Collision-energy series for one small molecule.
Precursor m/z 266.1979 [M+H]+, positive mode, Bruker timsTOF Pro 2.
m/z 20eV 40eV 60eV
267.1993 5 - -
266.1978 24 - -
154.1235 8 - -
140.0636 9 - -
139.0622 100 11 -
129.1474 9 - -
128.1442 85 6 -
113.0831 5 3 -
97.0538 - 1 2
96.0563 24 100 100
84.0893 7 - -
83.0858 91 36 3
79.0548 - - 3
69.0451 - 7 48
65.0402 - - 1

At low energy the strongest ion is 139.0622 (C5H7N4O+), but at high energy 96.0563 (C4H6N3+) outgrows it.
Formula: C13H23N5O
Smiles: CCN(C(=O)NCc1ncn(C)n1)C1CC(C)(C)C1
